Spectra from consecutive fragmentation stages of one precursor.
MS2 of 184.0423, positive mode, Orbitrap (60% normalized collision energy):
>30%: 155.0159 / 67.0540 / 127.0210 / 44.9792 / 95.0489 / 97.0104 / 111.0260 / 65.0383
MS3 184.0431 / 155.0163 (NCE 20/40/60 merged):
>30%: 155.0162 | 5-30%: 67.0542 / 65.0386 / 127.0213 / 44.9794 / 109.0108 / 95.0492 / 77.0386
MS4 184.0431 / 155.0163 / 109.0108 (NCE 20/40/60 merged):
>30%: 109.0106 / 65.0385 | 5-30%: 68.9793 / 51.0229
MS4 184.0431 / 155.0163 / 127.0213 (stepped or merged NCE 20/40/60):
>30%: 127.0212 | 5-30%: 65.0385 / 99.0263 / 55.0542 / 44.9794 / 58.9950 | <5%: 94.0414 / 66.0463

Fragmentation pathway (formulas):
C8H10NO2S+, minus CH3N gives C7H7O2S+, minus CH2O2 gives C6H5S+
C8H10NO2S+, minus CH3N gives C7H7O2S+, minus CO gives C6H7OS+
ADDUCT: [M+H]+
FORMULA: C8H9NO2S
SMILES: O=C(O)c1cc2c(s1)CCNC2
NAME: 4,5,6,7-tetrahydrothieno[3,2-c]pyridine-2-carboxylic acid
